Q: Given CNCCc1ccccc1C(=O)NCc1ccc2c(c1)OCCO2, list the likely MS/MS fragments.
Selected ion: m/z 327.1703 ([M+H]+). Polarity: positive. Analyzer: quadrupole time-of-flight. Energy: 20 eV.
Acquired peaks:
big peaks [above 30% of base peak] | 149.061 [C9H9O2+],162.092 [C10H12NO+],296.129 [C18H18NO3+],327.171 [C19H23N2O3+]
